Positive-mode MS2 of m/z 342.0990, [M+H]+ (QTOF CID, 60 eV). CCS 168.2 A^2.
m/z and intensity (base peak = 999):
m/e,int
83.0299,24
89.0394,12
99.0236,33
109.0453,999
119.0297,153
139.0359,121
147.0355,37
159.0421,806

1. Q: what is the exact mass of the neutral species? 341.0909
2. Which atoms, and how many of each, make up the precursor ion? C13H19F3NO4S+
3. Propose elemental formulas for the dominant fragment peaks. 159.0421 C8H6F3+; 147.0355 C5H9NO2S+; 139.0359 C8H5F2+; 119.0297 C8H4F+
4. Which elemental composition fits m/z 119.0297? C8H4F+
5. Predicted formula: C13H18F3NO4S
6. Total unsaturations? 4
7. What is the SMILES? COCC(O)CN(C)S(=O)(=O)c1ccc(C(F)(F)F)cc1C
